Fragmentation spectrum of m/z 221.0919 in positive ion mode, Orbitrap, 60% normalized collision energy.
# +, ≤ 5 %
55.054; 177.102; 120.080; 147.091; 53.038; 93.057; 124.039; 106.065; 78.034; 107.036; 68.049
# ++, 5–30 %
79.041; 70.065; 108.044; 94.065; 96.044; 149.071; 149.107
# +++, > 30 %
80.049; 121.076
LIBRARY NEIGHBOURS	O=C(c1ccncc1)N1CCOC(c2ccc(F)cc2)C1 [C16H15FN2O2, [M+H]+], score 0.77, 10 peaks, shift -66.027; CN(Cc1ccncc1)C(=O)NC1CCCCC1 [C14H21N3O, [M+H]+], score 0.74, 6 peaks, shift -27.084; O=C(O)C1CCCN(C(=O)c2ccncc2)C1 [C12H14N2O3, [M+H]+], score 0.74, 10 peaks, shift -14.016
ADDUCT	[M+H]+
CANDIDATE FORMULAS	C9H14F2N2S (+0.2 ppm), C11H12N2O3 (-0.8 ppm), C6H13ClN6O (+3.1 ppm)
FORMULA	C11H12N2O3
PRECURSOR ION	C11H13N2O3+
GROUPS	carboxylic acid; amide; pyridine; pyrrolidine
SMILES	O=C(O)C1CCCN1C(=O)c1ccncc1
